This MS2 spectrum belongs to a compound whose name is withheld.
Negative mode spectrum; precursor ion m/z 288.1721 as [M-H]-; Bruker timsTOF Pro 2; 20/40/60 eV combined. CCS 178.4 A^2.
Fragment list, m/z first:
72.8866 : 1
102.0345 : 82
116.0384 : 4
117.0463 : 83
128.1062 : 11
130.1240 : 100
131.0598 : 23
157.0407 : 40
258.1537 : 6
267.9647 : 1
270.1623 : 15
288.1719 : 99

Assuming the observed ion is [M-H]-, M is 288.1721 + 1.0073 = 289.1794 Da.
How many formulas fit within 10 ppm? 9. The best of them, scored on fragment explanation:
C16H23N3O2 +1.2 ppm, 88%
C13H24FN3O3 -2.7 ppm, 39%
C11H24ClN7 +4.2 ppm, 41%
C14H28NO3P -4.5 ppm, 38%
C9H20FN9O +6.5 ppm, 35%
In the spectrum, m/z 270.1623 is attributed to C16H20N3O- from C16H23N3O2, which C11H24ClN7 cannot reproduce.
Top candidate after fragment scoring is C16H23N3O2 at +1.2 ppm with RDBE 7.
Working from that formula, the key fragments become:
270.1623 C16H20N3O-, loss of water (H2O)
157.0407 C9H5N2O-, loss of C7H17NO
131.0598 C8H7N2-, loss of C8H15NO2
130.1240 C7H16NO-, loss of C9H6N2O
117.0463 C7H5N2-, loss of C9H17NO2
116.0384 C7H4N2-, loss of C9H18NO2
102.0345 C7H4N-, loss of C9H18N2O2
Identified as CCCCC(C)(CO)NC(=O)CNc1ccc(C#N)cc1 (molecular formula C16H23N3O2).
